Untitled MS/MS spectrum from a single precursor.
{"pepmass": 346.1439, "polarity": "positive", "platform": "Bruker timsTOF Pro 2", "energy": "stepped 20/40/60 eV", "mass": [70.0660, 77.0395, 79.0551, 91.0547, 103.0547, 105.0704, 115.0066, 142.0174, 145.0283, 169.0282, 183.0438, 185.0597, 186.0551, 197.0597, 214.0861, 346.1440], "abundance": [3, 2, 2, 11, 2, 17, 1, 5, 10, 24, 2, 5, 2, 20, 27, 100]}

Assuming [M+H]+, what neutral mass results? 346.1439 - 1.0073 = 345.1366 Da.
Mass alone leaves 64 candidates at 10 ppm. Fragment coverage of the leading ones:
C15H19N7OS -1.6 ppm, 100%
C16H25Cl2N3O -2.4 ppm, 100%
C17H20ClN5O +2.9 ppm, 100%
C16H20N5O2P +3.4 ppm, 100%
Product-ion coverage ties C17H20ClN5O with C15H19N7OS; formula assigned as C17H20ClN5O (+2.9 ppm, RDBE 10).
Sub-formulas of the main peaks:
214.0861 C8H13ClN5+, loss of C9H8O
197.0597 C8H10ClN4+, loss of C9H11NO
185.0597 C7H10ClN4+, loss of C10H11NO
169.0282 C6H6ClN4+, loss of C11H15NO
145.0283 C4H6ClN4+, loss of C13H15NO
142.0174 C5H5ClN3+, loss of C12H16N2O
105.0704 C8H9+, loss of C9H12ClN5O
91.0547 C7H7+, loss of C10H14ClN5O; benzyl/tropylium
70.0660 C4H8N+, loss of C13H13ClN4O; pyrrolinium (proline/pyrrolidine immonium)
So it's Nc1ncnc(NC2CCN(C(=O)CCc3ccccc3)C2)c1Cl, which fits C17H20ClN5O.
